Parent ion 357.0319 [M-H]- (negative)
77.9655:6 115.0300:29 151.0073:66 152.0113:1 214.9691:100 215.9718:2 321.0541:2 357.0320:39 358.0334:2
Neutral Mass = 358.0390
Candidate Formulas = C14H15ClN2O5S (+0.4 ppm), C11H17F2N2O3PS2 (+1.5 ppm), C9H17F3O7S2 (+6.7 ppm), C10H11ClN8O3S (+7.9 ppm); 162 CHNOPSFCl formulas within 10 ppm
Formula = C14H15ClN2O5S
Fragments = 214.9691 C7H4ClN2O2S-; 77.9655 NO2S-
Smiles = N#Cc1ccc(S(=O)(=O)NCC2(C(=O)O)CCOCC2)c(Cl)c1
Instrument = Bruker timsTOF Pro 2
Collision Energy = stepped 20/40/60 eV
Ccs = 174.9
